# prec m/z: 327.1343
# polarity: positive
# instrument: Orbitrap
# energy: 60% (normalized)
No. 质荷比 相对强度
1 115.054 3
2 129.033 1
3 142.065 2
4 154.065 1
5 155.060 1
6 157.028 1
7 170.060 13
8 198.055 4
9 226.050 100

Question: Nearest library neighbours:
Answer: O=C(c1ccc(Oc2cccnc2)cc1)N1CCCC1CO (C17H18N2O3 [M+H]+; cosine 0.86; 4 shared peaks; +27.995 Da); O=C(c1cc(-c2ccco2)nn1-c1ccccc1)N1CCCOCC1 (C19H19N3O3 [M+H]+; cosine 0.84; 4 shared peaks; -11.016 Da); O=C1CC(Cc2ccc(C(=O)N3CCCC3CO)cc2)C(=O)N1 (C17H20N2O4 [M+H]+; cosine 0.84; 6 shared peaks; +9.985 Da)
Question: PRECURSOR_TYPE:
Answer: [M+H]+
Question: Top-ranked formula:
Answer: C18H18N2O4
Question: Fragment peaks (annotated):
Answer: 226.050 C13H8NO3+, 198.055 C12H8NO2+, 170.060 C11H8NO+
Question: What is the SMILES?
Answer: c12cc(C(=O)NCC3CCCO3)n(C)c1c1ccccc1oc2=O
Question: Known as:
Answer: 1-METHYL-4-OXO-N-[(OXOLAN-2-YL)METHYL]-1H,4H-CHROMENO[4,3-B]PYRROLE-2-CARBOXAMIDE
